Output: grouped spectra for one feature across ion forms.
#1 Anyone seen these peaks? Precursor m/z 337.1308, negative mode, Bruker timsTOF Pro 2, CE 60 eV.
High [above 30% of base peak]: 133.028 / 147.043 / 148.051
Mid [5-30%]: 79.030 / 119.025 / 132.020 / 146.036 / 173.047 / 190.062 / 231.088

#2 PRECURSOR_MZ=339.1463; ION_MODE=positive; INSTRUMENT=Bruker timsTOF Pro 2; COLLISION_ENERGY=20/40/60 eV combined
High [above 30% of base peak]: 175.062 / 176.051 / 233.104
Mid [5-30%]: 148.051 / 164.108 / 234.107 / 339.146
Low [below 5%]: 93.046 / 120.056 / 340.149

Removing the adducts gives 338.1381 from 337.1308 as [M-H]-, 338.1390 from 339.1463 as [M+H]+.
Formula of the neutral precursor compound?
C18H18N4O3
Propose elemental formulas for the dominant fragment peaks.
from the [M+H]+ precursor, 233.104 C11H13N4O2+, 175.062 C8H7N4O+, 164.108 C10H14NO+, 148.051 C7H6N3O+, 120.056 C6H6N3+
Tentative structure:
CC1COc2ccccc2CN1C(=O)c1cnc2c(cnn2C)c1O
